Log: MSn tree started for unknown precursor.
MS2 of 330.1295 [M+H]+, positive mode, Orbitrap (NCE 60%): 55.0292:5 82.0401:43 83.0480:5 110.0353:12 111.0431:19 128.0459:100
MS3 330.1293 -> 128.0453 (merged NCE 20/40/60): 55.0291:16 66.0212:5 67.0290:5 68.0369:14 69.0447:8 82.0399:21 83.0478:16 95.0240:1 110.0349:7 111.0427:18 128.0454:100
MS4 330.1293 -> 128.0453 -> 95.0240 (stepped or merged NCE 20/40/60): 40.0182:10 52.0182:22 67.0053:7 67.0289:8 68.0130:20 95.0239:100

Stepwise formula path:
C13H20N3O7+ -(C9H14O5)-> C4H6N3O2+ -(H3NO)-> C4H3N2O+
Formula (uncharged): C13H19N3O7. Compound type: Pyrimidine nucleosides. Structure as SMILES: CC(C)C(=O)OCC1OC(n2ccc(NO)nc2=O)C(O)C1O.
